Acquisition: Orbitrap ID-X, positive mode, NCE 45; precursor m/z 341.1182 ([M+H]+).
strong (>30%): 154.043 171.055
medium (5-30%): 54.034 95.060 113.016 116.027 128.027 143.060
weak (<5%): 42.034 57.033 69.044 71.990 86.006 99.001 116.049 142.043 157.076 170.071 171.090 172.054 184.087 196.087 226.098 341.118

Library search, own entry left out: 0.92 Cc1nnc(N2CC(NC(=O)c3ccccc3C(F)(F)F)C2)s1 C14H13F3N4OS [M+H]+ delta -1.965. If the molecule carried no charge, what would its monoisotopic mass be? 340.1106. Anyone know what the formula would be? C16H16N6OS. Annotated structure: Cc1nnc(N2CC(NC(=O)c3cccc(-n4cccn4)c3)C2)s1.
